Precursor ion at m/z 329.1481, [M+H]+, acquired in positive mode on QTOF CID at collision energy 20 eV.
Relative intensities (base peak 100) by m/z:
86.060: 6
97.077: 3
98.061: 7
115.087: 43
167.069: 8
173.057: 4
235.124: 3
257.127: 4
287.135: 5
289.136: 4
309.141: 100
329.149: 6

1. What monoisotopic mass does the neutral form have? 328.1399
2. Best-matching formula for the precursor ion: C16H20F3N2O2+
3. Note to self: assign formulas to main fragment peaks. 309.141 C16H19F2N2O2+; 289.136 C16H18FN2O2+; 257.127 C13H16F3N2+; 235.124 C13H16FN2O+; 173.057 C9H8F3+; 115.087 C5H11N2O+; 98.061 C5H8NO+; 86.060 C4H8NO+
4. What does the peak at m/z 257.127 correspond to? C13H16F3N2+
5. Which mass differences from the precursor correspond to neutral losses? FH (hydrogen fluoride) to 309.141
6. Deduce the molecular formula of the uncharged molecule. C16H19F3N2O2
7. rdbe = 7
8. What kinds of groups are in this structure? amide; lactam; benzene ring; trifluoromethyl
9. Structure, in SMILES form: CC(CC(=O)N1CCNC(=O)CC1)c1ccc(C(F)(F)F)cc1
